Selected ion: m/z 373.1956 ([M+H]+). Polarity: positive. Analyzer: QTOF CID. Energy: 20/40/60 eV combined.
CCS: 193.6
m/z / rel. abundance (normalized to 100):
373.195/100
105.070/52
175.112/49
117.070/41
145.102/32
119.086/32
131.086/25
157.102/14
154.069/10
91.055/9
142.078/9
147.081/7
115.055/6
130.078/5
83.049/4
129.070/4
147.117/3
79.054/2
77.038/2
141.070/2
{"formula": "C21H28N2O2S", "groups": "amide; benzene ring; thiazole", "smiles": "O=C(NCc1nc(C(C)(C)C)cs1)C1(c2ccc(C)cc2)CCOCC1", "name": "N-[(4-tert-butyl-1,3-thiazol-2-yl)methyl]-4-(4-methylphenyl)oxane-4-carboxamide"}
